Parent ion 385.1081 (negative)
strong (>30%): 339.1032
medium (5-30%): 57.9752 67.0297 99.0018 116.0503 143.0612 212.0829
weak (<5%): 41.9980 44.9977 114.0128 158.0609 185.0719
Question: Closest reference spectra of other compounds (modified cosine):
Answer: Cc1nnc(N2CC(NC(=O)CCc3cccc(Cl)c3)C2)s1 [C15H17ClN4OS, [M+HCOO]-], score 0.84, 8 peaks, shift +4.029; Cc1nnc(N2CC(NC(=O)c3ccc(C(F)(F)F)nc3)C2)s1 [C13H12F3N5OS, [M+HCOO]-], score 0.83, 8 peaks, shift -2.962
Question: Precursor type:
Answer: [M+HCOO]-
Question: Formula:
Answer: C16H16N6OS
Question: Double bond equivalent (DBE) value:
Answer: 12
Question: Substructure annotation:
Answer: amide, benzene ring, pyrazole
Question: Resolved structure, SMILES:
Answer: c1(-n2cccn2)cccc(C(=O)NC2CN(c3nnc(C)s3)C2)c1
Question: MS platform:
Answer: Orbitrap ID-X
Question: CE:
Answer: merged NCE 15/20/60
